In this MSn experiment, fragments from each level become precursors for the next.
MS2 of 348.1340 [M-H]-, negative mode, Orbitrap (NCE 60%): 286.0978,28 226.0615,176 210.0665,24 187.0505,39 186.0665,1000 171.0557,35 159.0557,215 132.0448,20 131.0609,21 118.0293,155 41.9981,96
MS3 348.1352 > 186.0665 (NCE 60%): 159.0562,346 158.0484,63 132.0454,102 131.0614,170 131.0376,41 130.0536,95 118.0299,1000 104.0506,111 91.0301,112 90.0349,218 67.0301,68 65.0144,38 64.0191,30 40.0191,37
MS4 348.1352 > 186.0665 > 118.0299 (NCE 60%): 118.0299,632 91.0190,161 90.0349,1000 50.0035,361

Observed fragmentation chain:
C20H18N3O3- -(C10H10O2)-> C10H8N3O-
formula	C20H19N3O3
smiles	COc1ccccc1CCC(=O)Nc1cnc(-c2cccc(O)c2)nc1
